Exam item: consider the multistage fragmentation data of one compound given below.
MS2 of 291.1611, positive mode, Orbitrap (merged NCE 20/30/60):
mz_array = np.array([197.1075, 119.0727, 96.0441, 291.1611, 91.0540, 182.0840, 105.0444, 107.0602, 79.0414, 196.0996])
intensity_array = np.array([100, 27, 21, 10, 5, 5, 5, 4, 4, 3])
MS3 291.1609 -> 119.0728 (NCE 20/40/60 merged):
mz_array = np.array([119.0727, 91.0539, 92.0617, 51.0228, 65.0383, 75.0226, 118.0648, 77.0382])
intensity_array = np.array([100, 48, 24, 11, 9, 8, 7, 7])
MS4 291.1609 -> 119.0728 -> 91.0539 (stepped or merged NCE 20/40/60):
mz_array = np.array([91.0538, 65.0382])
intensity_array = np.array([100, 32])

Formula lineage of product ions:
C18H19N4+ -(C10H10N3)-> C8H9N+ -(CH2N)-> C7H7+
{"adduct": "[M+H]+", "formula": "C18H18N4", "smiles": "c1ccc(NCc2ccc(CNc3ccccn3)cc2)nc1"}
